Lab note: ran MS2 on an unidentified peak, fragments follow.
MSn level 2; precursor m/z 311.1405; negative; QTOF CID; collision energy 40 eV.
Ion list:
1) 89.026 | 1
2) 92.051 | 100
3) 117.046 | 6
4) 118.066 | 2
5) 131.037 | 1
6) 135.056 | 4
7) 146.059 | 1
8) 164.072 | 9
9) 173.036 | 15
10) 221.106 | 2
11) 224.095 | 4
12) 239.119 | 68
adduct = [M-H]-
formula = C18H20N2O3
smiles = c1(C(C)NC(=O)c2ccccc2NC(=O)COC)ccccc1
